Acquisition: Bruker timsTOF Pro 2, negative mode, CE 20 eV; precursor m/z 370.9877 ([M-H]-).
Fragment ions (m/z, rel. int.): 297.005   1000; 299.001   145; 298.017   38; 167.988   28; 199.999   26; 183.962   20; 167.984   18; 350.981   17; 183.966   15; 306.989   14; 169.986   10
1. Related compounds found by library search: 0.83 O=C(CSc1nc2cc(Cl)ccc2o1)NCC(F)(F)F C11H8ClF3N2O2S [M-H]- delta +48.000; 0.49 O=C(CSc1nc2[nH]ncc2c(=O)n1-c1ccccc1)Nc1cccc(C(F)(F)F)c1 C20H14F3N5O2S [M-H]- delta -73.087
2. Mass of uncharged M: 371.9947
3. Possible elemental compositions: C15H8ClF3N2O2S (+0.7 ppm), C20H5ClF4O (-4.1 ppm), C16H11Cl2FO5 (-4.8 ppm), C18H9FO4S2 (+6.3 ppm), C10H14ClF4O4PS (-6.8 ppm); 188 CHNOPSFCl formulas within 10 ppm
4. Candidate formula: C15H8ClF3N2O2S
5. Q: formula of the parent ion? C15H7ClF3N2O2S-
6. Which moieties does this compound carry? amide; thioether; benzene ring; aryl fluoride; aryl chloride
7. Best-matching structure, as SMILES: O=C(CSc1nc2cc(Cl)ccc2o1)Nc1ccc(F)c(F)c1F
8. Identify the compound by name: 2-[(5-chloro-1,3-benzoxazol-2-yl)sulfanyl]-N-(2,3,4-trifluorophenyl)acetamide
